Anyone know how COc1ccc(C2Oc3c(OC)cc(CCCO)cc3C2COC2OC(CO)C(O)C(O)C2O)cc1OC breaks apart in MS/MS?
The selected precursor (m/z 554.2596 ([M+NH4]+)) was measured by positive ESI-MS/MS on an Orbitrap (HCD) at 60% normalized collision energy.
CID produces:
137.0596 18
150.0674 28
151.0753 100
163.0753 21
165.0911 67
189.0911 21
241.1225 24
267.1381 19
